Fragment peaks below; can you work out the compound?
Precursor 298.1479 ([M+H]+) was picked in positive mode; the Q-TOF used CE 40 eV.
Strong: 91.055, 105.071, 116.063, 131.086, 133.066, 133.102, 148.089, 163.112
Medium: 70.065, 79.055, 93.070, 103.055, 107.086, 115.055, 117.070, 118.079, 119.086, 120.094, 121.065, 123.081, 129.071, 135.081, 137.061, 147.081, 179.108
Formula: C15H23NO3S
Smiles: COc1cc(C)c(S(=O)(=O)N2CCCC2)cc1C(C)C
